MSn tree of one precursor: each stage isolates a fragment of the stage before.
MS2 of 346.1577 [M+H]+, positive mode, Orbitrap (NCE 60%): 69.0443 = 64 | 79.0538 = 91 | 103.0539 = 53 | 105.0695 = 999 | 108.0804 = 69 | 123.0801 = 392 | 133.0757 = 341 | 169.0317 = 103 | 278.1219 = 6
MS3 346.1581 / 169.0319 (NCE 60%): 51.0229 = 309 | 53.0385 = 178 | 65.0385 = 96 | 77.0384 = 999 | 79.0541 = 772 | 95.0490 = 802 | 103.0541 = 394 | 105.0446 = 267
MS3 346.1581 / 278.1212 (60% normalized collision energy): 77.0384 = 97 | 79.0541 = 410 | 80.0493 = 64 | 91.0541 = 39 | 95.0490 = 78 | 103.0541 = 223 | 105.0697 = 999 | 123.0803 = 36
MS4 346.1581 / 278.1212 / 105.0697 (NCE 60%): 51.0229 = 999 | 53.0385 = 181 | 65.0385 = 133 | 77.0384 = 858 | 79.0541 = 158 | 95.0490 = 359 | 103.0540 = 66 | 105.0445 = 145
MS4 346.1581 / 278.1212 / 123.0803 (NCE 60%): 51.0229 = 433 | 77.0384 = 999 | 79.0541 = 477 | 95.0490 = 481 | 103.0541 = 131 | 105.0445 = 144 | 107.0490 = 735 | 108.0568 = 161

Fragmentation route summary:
C18H24N3O2S+, minus C10H15N3 gives C8H9O2S+
C18H24N3O2S+, minus C3H4N2 gives C15H20NO2S+, minus C7H11NO2S gives C8H9+
Q: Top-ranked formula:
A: C18H23N3O2S
Q: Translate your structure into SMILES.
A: c1nccn1C1CC2CCC(C1)N2S(=O)(=O)c1ccc(C)cc1C
